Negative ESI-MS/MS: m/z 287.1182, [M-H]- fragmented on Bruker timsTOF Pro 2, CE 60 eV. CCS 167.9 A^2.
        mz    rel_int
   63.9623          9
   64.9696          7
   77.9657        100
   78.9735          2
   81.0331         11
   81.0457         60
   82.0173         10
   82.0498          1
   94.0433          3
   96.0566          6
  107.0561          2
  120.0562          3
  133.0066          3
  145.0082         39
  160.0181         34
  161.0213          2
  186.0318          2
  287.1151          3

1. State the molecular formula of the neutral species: C11H20N4O3S
2. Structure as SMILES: Cn1nccc1S(=O)(=O)NCC1CNCC(C)(C)O1
